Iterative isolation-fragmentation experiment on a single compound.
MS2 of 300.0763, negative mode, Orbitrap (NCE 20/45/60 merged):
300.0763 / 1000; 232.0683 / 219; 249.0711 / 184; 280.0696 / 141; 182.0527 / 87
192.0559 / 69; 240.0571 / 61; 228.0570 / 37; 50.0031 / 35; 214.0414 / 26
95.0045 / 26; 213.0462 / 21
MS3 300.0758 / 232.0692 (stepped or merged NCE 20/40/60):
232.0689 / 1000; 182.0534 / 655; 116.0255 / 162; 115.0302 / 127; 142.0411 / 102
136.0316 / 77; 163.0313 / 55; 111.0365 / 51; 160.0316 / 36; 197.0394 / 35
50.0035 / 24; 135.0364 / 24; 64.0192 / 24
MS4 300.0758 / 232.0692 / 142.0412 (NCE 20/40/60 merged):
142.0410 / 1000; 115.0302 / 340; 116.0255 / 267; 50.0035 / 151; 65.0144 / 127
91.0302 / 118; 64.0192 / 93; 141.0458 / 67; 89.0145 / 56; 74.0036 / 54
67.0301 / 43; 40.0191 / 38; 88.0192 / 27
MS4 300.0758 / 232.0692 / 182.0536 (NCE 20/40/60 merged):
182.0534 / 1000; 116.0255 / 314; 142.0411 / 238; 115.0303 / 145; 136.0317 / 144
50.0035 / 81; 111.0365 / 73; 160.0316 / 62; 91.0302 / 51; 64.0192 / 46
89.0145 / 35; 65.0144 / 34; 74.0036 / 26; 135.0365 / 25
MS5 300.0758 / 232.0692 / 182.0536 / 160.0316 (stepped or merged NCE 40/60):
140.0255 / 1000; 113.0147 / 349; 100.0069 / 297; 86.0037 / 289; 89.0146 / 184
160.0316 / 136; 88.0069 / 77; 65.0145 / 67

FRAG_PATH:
C13H10F4N3O-, minus CH2F2O gives C12H8F2N3-, minus C4H2 gives C8H6F2N3-, minus FH3 gives C8H3FN3-
ADDUCT: [M-H]-
FORMULA: C13H11F4N3O
SMILES: Cc1nc(Nc2ccc(OC(F)F)cc2)cc(C(F)F)n1
